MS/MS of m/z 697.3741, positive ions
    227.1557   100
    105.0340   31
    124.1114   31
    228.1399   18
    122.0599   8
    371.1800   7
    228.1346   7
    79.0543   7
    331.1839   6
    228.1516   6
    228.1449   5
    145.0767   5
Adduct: [2M+H]+
Neutral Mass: 348.1838
Formula: C22H24N2O2
Fragments: 228.1399 C15H18NO+, 227.1557 C15H19N2+, 124.1114 C8H14N+, 122.0599 C7H8NO+, 105.0340 C7H5O+
Rdbe: 12
Smiles: O=C(NCC1CC2(CCC2)CN1C(=O)c1ccccc1)c1ccccc1
Instrument: Bruker timsTOF Pro 2
Collision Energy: 60 eV
Ccs: 274.6
